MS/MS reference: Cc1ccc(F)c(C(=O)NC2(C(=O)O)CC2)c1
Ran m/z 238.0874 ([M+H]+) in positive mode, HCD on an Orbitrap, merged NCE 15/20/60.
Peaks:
+++ above 30% of base peak at m/z 109.0445 [C7H6F+],137.0396 [C8H6FO+],192.0819 [C11H11FNO+],220.0770 [C12H11FNO2+].
++ 5-30% at m/z 56.0494 [C3H6N+],83.0288,238.0875 [C12H13FNO3+].
